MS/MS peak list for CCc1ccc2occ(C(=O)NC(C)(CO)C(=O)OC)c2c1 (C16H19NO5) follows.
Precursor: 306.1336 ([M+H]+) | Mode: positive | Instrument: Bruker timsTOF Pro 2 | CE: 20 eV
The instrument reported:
<pre>
[84.045,3] C4H6NO+
[116.071,16] C5H10NO2+
[173.060,100] C11H9O2+
[246.113,8] C14H16NO3+
[288.124,4] C16H18NO4+
[306.135,3] C16H20NO5+
</pre>
